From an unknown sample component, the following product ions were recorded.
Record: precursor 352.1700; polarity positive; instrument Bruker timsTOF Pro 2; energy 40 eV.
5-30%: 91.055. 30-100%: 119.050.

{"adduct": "[M+H]+", "formula": "C17H25N3O3S", "smiles": "Cc1ccc(C(=O)N2CCN(S(=O)(=O)N3CCCCC3)CC2)cc1", "name": "1-(4-methylbenzoyl)-4-(piperidine-1-sulfonyl)piperazine"}
